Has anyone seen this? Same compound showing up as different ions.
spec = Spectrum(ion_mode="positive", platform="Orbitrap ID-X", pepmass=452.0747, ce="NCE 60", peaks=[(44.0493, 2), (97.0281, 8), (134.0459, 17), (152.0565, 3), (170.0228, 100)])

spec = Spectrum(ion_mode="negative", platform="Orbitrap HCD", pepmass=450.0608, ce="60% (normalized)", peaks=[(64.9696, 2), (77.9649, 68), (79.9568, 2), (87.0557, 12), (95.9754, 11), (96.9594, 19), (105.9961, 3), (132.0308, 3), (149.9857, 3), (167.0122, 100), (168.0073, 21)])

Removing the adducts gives 451.0674 from 452.0747 as [M+H]+, 451.0681 from 450.0608 as [M-H]-.
Formula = C13H18ClN7O7S
Fragments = from the [M-H]- precursor, 96.9594 HO4S-, 95.9754 H2NO3S-, 87.0557 C3H7N2O-, 77.9649 NO2S-
Class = Nucleosides, nucleotides, and analogues > Purine nucleosides
Name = Ascamycin
Smiles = CC(N)C(=O)NS(=O)(=O)OCC1OC(n2cnc3c(N)nc(Cl)nc32)C(O)C1O
Main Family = Streptomycetaceae
